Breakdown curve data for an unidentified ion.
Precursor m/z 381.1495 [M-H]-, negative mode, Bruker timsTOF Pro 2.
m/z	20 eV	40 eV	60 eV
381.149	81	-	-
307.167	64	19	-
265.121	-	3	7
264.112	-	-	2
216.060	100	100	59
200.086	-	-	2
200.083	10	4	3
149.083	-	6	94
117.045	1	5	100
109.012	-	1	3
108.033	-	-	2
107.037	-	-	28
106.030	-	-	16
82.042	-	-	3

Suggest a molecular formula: C19H22N6OS
SMILES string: O=C(CSc1nc(C2CC2)n(-c2ccccc2)n1)Nc1ccnn1C(C)C
So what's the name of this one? 2-[(5-cyclopropyl-1-phenyl-1H-1,2,4-triazol-3-yl)sulfanyl]-N-[1-(propan-2-yl)-1H-pyrazol-5-yl]acetamide
